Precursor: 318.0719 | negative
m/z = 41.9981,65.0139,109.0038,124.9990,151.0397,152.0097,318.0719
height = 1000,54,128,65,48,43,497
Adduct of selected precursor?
[M-H]-
Provide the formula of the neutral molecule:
C14H13N3O6
Assign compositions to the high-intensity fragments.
152.0097 C5H2N3O3-; 124.9990 C4HN2O3-; 109.0038 C4HN2O2-; 65.0139 C3HN2-; 41.9981 CNO-
To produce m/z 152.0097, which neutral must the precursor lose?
C9H10O3
In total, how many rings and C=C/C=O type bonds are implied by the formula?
10
Known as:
S.pombe lumazine synthase-IN-1
Give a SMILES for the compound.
COc1ccc(C=Cc2[nH]c(=O)[nH]c(=O)c2[N+](=O)[O-])cc1OC
Which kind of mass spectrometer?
Orbitrap ID-X
Energy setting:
NCE 30
